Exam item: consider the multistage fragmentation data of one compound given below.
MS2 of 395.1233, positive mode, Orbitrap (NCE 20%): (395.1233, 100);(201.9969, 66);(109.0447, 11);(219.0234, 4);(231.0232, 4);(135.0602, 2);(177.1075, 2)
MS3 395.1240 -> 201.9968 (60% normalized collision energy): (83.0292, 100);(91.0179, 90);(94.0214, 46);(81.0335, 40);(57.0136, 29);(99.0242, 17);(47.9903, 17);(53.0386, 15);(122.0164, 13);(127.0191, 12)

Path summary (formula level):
C19H21F2N2O3S+ -(C12H16FN)-> C7H5FNO3S+
adduct: [M+H]+
formula: C19H20F2N2O3S
smiles: C(c1ccc(F)cc1)C1CCCCN1C(=O)c1ccc(F)c(S(N)(=O)=O)c1
